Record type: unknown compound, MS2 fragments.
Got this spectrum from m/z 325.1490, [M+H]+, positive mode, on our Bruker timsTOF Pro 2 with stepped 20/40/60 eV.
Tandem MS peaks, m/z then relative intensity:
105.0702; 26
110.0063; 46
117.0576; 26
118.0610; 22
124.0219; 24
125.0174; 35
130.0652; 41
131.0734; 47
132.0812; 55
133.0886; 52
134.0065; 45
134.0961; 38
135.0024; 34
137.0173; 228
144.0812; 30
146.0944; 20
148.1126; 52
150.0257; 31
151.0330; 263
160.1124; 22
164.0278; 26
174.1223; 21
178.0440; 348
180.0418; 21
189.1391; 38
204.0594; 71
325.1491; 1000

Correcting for [M+H]+, the parent compound comes out at 325.1490 - 1.0073 = 324.1417 Da.
Taking C18H20N4S from the 42 candidates at 10 ppm (+2.6 ppm error, RDBE 11).
Fragment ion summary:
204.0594 C10H10N3S+, loss of C8H11N
178.0440 C8H8N3S+, loss of C10H13N
148.1126 C10H14N+, loss of C8H7N3S
137.0173 C6H5N2S+, loss of C12H16N2
133.0886 C9H11N+, loss of C9H10N3S
132.0812 C9H10N+, loss of C9H11N3S
131.0734 C9H9N+, loss of C9H12N3S
Fragments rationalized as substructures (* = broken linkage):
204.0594 *CCN(CC*)c1ncnc2sccc12
137.0173 *c1ncnc2sccc12
The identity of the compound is Cc1cccc(N2CCN(c3ncnc4sccc34)CC2)c1C, formula C18H20N4S.
